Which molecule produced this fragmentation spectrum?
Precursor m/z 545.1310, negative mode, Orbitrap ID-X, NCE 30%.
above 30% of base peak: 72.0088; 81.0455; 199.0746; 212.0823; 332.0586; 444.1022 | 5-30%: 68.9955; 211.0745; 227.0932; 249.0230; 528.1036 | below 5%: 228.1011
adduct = [M-H]-
neutral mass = 546.1394
precursor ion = C25H21ClF3N6O3-
formula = C25H22ClF3N6O3
rdbe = 16
groups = carboxylic acid, primary amine, aniline nitrogen, benzene ring, pyrazole, pyrimidine, trifluoromethyl
name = Telotristat
smiles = n1c(OC(c2ccc(Cl)cc2-n2ccc(C)n2)C(F)(F)F)cc(-c2ccc(CC(N)C(=O)O)cc2)nc1N
